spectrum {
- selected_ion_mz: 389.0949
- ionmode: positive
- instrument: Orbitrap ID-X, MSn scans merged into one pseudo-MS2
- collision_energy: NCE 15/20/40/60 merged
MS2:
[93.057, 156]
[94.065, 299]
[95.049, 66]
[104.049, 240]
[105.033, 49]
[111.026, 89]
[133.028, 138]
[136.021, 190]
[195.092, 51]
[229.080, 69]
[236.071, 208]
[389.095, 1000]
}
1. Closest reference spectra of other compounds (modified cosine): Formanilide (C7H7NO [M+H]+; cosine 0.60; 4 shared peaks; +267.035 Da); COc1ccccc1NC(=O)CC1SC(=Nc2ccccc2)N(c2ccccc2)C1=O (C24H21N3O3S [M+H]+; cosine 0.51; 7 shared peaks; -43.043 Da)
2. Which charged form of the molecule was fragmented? [M+H]+
3. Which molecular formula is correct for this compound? C22H16N2O3S
4. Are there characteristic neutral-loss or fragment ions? 105.033 = benzoyl
5. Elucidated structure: O=C1c2ccccc2C2(O)N(c3ccccc3)C(=S)N(c3ccccc3)C12O
